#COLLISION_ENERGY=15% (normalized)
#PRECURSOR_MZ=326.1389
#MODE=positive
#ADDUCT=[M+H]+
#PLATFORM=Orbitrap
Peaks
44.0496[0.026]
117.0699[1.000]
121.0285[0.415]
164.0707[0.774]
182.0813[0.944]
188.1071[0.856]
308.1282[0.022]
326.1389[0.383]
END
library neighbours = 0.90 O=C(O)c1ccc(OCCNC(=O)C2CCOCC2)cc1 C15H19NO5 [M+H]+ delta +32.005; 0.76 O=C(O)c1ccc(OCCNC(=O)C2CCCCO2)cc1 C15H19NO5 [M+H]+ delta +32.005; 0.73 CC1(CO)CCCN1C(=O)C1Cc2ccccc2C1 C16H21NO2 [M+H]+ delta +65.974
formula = C19H19NO4
groups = carboxylic acid; amide; benzene ring
smiles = O=C(O)c1ccc(OCCNC(=O)C2CCc3ccccc32)cc1
